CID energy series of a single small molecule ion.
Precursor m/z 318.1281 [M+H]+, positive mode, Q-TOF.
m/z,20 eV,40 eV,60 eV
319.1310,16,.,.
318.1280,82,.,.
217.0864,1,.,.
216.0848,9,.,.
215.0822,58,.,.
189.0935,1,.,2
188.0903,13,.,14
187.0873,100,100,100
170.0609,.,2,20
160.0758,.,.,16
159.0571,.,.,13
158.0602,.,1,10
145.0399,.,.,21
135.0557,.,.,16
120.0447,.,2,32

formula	C16H19N3O2S
smiles	O=C(C1CCCN1c1nc2ccccc2o1)N1CCSCC1
